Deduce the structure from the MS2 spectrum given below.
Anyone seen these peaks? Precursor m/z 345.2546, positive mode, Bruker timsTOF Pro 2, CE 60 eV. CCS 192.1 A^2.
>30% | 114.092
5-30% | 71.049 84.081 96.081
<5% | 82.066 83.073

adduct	[M+H]+
neutral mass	344.2464
fragments	114.092 C6H12NO+, 96.081 C6H10N+, 84.081 C5H10N+, 71.049 C4H7O+
formula	C21H32N2O2
groups	amide, alcohol, tertiary amine, benzene ring, pyrrolidine
smiles	CC(C)(C)c1ccc(C2CCCN2C(=O)CN2CCC(CO)C2)cc1
name	1-[2-(4-tert-butylphenyl)pyrrolidin-1-yl]-2-[3-(hydroxymethyl)pyrrolidin-1-yl]ethan-1-one
